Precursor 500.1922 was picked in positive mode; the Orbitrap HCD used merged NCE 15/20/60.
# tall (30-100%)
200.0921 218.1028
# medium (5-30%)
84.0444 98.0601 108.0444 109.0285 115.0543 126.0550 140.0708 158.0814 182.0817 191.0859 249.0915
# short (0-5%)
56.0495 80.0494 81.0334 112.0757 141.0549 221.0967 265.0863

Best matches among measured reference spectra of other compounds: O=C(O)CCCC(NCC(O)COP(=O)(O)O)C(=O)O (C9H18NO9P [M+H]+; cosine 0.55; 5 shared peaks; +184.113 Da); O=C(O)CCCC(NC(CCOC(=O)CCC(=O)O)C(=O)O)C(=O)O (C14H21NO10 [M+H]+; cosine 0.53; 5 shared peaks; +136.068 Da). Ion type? [M+H]+. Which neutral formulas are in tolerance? C26H29NO9 (+1.4 ppm), C18H27FN9O5P (-1.5 ppm), C16H30FN7O8S (-2.3 ppm), C17H26ClF4N9O2 (+3.0 ppm); 159 CHNOPSFCl formulas within 5 ppm. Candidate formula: C26H29NO9. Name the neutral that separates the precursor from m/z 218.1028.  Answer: C17H14O4. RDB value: 13. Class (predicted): Carbohydrates and carbohydrate conjugates. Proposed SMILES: COCC1OC(OC2OC(=O)C(C(O)c3ccccc3)=C2c2ccccc2)C(NC(C)=O)C(O)C1O.
